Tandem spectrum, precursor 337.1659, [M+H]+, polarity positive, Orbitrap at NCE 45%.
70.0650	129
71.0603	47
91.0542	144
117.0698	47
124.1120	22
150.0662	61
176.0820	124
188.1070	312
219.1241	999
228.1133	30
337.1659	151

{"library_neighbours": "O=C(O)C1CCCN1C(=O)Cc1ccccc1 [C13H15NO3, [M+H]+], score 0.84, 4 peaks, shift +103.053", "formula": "C19H20N4O2", "precursor_ion": "C19H21N4O2+", "fragments": "219.1241 C11H15N4O+; 188.1070 C12H14NO+; 176.0820 C9H10N3O+; 150.0662 C7H8N3O+; 91.0542 C7H7+; 70.0650 C4H8N+", "diagnostic_ions": "91.0542 = benzyl/tropylium", "smiles": "Cc1ccc2oc(N3CCN(C(=O)Cc4ccccc4)CC3)nc2n1"}
